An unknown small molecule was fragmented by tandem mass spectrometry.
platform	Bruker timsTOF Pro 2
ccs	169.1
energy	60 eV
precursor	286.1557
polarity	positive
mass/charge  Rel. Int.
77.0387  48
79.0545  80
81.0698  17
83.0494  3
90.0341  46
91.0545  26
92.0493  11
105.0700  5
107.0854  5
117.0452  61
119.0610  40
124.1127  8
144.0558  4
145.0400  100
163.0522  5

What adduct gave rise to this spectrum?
[M+H]+
Anyone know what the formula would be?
C16H19N3O2
Canonical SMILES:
O=C(NC1C2CCC(C2)C1CO)c1nc2ccccc2[nH]1
Can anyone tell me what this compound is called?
N-[3-(hydroxymethyl)bicyclo[2.2.1]heptan-2-yl]-1H-1,3-benzodiazole-2-carboxamide
